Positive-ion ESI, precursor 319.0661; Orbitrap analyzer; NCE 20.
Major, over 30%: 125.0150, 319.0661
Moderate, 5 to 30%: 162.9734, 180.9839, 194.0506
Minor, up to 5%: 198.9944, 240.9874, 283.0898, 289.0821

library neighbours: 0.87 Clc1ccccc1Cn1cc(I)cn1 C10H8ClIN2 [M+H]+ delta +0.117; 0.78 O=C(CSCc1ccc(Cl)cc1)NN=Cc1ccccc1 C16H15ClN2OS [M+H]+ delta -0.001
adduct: [M+H]+
formula: C16H15ClN2OS
rdbe: 10
smiles: COc1ccc2c(c1)nc(SCc1ccc(Cl)cc1)n2C
